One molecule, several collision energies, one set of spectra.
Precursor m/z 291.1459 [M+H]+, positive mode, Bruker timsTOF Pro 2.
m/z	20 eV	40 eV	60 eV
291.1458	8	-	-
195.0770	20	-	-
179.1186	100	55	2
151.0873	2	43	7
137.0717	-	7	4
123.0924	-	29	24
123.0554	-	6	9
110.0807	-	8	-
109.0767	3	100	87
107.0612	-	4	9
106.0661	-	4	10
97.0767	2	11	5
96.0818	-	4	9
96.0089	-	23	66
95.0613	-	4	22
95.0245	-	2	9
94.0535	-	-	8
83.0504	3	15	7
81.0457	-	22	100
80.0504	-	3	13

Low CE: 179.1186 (C10H15N2O+) most intense. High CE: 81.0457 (C4H5N2+) most intense.
{"formula": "C14H18N4O3", "smiles": "CCn1cc(C2OCCCC2NC(=O)c2ccon2)cn1", "name": "N-[(2R,3S)-2-(1-ethyl-1H-pyrazol-4-yl)oxan-3-yl]-1,2-oxazole-3-carboxamide"}
